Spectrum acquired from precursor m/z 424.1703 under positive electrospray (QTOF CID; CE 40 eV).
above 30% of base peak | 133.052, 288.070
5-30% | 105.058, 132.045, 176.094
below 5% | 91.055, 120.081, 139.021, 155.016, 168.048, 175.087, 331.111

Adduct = [M+H]+
Fragments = 288.070 C15H14NO3S+, 133.052 C8H7NO+, 132.045 C8H6NO+
Formula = C23H25N3O3S
Rdbe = 13
Groups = amide, aniline nitrogen, sulfonamide, benzene ring
Smiles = Cc1ccc(S(=O)(=O)N(C)c2ccc(C(=O)N3CCn4cccc4C3C)cc2)cc1
